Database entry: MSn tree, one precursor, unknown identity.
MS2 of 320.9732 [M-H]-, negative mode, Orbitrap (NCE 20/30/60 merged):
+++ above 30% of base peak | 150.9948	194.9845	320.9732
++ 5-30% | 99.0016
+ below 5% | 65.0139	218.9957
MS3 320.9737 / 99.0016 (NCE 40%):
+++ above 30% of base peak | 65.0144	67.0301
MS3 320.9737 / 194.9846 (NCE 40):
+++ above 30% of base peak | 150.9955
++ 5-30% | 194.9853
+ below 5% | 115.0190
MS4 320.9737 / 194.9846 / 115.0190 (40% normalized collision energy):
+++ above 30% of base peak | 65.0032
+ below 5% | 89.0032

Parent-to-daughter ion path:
C13H6ClN2O4S-, minus C10H3ClO4 gives C3H3N2S-
C13H6ClN2O4S-, minus C4H2N2OS gives C9H4ClO3-, minus CHClO2 gives C8H3O-
1. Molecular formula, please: C13H7ClN2O4S
2. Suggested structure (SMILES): O=C(Nc1nccs1)c1c(O)c2cc(Cl)ccc2oc1=O
